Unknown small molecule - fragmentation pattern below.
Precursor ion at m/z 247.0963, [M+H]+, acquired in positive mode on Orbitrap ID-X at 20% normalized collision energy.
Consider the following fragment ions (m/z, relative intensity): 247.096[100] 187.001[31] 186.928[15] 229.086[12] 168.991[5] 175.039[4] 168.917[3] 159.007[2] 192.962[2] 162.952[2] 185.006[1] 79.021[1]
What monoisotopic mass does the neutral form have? 246.0892. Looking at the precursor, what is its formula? C14H15O4+. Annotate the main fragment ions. 229.086 C14H13O3+; 175.039 C10H7O3+. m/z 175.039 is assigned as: C10H7O3+. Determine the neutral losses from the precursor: H2O (water) to 229.086. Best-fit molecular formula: C14H14O4. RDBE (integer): 8. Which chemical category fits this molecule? Coumarins and derivatives / Furanocoumarins. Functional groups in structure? alcohol; benzene ring. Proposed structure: CC(C)(O)C1Cc2cc3ccc(=O)oc3cc2O1. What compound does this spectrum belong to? Marmesin. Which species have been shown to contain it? Angelica gigas, Angelica decursiva, Angelica dahurica, among others.
